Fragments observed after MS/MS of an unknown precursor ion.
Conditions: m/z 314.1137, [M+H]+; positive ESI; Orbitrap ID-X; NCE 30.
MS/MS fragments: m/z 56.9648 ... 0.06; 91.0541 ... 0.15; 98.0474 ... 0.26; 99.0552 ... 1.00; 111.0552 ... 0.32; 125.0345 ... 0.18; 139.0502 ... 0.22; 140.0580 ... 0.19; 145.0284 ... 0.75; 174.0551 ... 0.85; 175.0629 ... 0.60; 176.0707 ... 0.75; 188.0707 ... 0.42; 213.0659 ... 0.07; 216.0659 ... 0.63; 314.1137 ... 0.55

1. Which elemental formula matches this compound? C16H15N3O4
2. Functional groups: amide, benzene ring, pyridine
3. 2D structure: O=C(COc1cccc2c(=O)n(C)ccc12)Nc1cc(C)on1
